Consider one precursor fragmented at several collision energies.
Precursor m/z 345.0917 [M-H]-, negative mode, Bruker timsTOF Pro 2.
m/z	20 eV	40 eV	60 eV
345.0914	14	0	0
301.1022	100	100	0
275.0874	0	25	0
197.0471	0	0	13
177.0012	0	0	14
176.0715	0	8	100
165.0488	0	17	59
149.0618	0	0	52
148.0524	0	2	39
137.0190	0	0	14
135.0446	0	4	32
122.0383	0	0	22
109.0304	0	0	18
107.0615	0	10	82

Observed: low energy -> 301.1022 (C16H17N2O2S-) base peak; high energy -> 176.0715 (C10H10NO2-) base peak.
Fragmentation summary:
301.1022 C16H17N2O2S-, 275.0874 C14H15N2O2S-, 176.0715 C10H10NO2-, 165.0488 C8H9N2S-, 149.0618 C9H9O2-, 148.0524 C9H8O2-, 137.0190 C6H5N2S-, 135.0446 C8H7O2-
Give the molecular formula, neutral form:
C17H18N2O4S
2D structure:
O=C(O)c1csc(CN2CCCC2c2cccc3c2OCCO3)n1
